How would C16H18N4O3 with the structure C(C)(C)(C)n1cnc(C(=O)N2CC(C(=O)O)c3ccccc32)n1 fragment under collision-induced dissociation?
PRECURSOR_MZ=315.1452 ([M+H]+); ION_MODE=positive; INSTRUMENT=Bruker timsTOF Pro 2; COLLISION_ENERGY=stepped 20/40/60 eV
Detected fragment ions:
91.055=2[C7H7+] 96.020=20[C3H2N3O+] 116.050=6[C8H6N+] 118.066=25[C8H8N+] 144.045=24[C9H6NO+] 213.078=40[C11H9N4O+] 259.084=100[C12H11N4O3+] 315.146=6[C16H19N4O3+]
